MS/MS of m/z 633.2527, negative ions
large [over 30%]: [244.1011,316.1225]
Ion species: [2M-H]-
Determine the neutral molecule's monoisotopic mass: 317.1297
Neutral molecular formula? C14H23NO5S
Can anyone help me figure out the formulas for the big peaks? 316.1225 C14H22NO5S-, 244.1011 C11H18NO3S-
functional_groups: carboxylic acid, amide, sulfone
In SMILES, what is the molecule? CC(C)N(CCC(=O)O)C(=O)C1CC12CCS(=O)(=O)CC2
Instrument: Bruker timsTOF Pro 2
Which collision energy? 40 eV
CCS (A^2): 245.4
